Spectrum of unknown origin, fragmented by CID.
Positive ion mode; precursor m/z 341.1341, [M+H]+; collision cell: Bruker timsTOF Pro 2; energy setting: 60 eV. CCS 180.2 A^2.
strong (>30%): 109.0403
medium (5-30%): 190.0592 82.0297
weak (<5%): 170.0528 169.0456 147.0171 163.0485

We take [M+H]+, so the intact neutral weighs 341.1341 - 1.0073 = 340.1268 Da.
Elemental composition C14H15F3N6O (+2.6 ppm, RDBE 9), picked from 69 formulas within 10 ppm.
Given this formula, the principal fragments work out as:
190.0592 C7H7F3N3+, loss of C7H9N3O
170.0528 C7H6F2N3+, loss of C7H10FN3O
147.0171 C5H2F3N2+, loss of C9H14N4O
109.0403 C5H5N2O+, loss of C9H11F3N4
82.0297 C4H4NO+, loss of C10H12F3N5
What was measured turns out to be Cc1[nH]ncc1C(=O)N1CCN(c2nccc(C(F)(F)F)n2)CC1, i.e. C14H15F3N6O.
A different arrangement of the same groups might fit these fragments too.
